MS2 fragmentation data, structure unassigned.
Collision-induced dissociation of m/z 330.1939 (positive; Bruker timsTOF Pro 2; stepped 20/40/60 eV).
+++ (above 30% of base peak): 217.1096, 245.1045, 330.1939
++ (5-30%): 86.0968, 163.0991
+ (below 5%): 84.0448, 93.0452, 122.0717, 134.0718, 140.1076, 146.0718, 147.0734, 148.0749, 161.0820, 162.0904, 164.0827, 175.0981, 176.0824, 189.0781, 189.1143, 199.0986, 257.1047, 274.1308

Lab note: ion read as [M+H]+, so M = 330.1939 - 1.0073 = 329.1866 Da.
Filtering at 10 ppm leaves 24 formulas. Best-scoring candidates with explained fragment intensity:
C9H25ClFN9O +3.5 ppm, 75%
C17H23N5O2 +4.4 ppm, 99%
C17H31NOS2 +5.8 ppm, 89%
C9H27N7O4S +6.4 ppm, 75%
C12H24ClN9 +7.0 ppm, 93%
Formula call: C17H23N5O2 | +4.4 ppm | RDBE 9
Working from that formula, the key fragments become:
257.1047 C13H13N4O2+, loss of C4H11N
245.1045 C12H13N4O2+, loss of C5H11N
217.1096 C11H13N4O+, loss of C6H11NO
189.0781 C9H9N4O+, loss of C8H15NO
163.0991 C8H11N4+, loss of C9H13NO2
86.0968 C5H12N+, loss of C12H12N4O2
84.0448 C4H6NO+, loss of C13H18N4O
Each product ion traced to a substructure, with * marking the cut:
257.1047 *CC(CC(*)=O)C(=O)Nc1cnc2c(c1)c(C)nn2C
245.1045 *C(=O)CC(*)C(=O)Nc1cnc2c(c1)c(C)nn2C
189.0781 *C(=O)Nc1cnc2c(c1)c(C)nn2C
163.0991 *Nc1cnc2c(c1)c(C)nn2C
In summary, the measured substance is Cc1nn(C)c2ncc(NC(=O)C3CC(=O)N(CC(C)C)C3)cc12, of composition C17H23N5O2.
